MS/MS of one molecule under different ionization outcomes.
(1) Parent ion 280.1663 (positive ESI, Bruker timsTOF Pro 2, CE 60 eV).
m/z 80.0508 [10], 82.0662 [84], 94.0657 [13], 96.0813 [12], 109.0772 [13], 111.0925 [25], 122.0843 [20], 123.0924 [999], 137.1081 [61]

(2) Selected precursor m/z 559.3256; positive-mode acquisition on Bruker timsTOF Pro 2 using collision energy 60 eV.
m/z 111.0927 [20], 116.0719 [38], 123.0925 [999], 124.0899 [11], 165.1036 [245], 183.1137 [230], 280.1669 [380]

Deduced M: 279.1590 from 280.1663 as [M+H]+; 279.1592 from 559.3256 as [2M+H]+.
formula: C14H21N3O3
fragments: from the [M+H]+ precursor, 137.1081 C8H13N2+; 123.0924 C7H11N2+; 82.0662 C5H8N+
smiles: Cc1nn(C)c(C)c1CCC(=O)N(CC(=O)O)C1CC1
